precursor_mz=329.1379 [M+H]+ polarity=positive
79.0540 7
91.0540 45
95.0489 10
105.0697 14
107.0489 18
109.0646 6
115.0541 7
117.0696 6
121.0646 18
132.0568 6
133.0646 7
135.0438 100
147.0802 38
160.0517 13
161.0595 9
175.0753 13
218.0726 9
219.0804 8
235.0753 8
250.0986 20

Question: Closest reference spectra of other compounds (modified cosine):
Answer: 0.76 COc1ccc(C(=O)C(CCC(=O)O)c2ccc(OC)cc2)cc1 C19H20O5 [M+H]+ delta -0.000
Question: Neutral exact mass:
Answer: 328.1311
Question: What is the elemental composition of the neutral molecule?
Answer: C19H20O5
Question: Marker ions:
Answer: 135.0438 = methylenedioxybenzyl or methoxybenzoyl, 91.0540 = benzyl/tropylium
Question: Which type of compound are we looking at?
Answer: Phenylpropanoids and polyketides / Stilbenes
Question: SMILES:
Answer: COc1ccccc1C(=O)C(CCC(=O)O)c1ccccc1OC
Question: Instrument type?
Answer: Orbitrap ID-X
Question: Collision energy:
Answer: NCE 60%
